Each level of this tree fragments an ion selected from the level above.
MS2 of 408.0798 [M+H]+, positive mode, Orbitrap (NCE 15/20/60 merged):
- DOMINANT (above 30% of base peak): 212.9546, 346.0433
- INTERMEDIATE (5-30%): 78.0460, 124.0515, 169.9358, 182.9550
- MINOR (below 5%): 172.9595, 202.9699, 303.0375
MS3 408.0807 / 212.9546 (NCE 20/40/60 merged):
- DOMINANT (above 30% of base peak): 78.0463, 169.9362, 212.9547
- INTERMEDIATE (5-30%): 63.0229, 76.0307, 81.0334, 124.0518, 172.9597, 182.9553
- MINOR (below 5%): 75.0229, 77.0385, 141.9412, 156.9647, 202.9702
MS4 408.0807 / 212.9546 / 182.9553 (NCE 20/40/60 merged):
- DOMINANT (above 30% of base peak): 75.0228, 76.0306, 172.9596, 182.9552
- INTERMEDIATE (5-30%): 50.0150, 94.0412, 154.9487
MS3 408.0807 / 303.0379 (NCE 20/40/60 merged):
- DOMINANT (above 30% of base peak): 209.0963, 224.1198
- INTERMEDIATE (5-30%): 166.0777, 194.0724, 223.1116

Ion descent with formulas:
C19H23BrNO4+, minus C11H17NO2 gives C8H6BrO2+
{"formula": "C19H22BrNO4", "smiles": "COc1ccc(Br)c(C(=O)NCC(OCCO)c2ccc(C)cc2)c1"}
